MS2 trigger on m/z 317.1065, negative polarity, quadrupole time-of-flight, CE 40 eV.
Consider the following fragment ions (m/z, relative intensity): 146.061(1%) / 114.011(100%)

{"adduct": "[M-H]-", "formula": "C17H19ClN2O2", "smiles": "Cn1cc(Cl)cc1C(=O)NCC1CCOC1c1ccccc1"}
